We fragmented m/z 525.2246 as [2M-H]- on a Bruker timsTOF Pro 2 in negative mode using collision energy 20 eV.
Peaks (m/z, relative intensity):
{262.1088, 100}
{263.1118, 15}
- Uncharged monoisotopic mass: 263.1158
- Candidate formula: C14H17NO4
- Fragmentation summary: 262.1088 C14H16NO4-
